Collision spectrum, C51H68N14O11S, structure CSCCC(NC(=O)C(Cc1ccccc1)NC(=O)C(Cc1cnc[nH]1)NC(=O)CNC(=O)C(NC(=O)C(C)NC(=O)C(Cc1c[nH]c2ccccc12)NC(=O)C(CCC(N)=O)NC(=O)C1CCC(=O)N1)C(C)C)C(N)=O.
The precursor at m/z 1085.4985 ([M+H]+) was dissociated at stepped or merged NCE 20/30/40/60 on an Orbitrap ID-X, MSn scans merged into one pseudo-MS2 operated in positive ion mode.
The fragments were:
Moderate [5–30 %]	83.0602; 84.0442; 130.0650; 132.0806; 167.0928; 285.1353; 497.2152
Intense [> 30 %]	110.0711; 159.0916; 195.0879; 342.1566; 426.1782
